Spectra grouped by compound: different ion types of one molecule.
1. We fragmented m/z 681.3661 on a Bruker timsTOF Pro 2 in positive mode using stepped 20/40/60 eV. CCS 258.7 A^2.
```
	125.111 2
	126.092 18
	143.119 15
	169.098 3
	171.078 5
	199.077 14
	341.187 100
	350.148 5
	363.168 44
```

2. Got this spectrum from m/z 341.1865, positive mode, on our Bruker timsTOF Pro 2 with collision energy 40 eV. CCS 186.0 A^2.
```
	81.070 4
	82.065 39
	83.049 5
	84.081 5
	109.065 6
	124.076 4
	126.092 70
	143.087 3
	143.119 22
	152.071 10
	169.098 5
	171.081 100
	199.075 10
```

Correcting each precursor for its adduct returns 340.1794 from 681.3661 as [2M+H]+, 340.1792 from 341.1865 as [M+H]+.
Q: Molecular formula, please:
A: C20H24N2O3
Q: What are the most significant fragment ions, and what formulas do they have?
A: from the [2M+H]+ precursor, 341.187 C20H25N2O3+; 199.077 C13H11O2+; 143.119 C7H15N2O+; 126.092 C7H12NO+
Q: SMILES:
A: NC(=O)CC1CCN(C(=O)Cc2coc3cc4c(cc23)CCC4)CC1
Q: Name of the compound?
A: 2-[1-(2-{5H,6H,7H-indeno[5,6-b]furan-3-yl}acetyl)piperidin-4-yl]acetamide
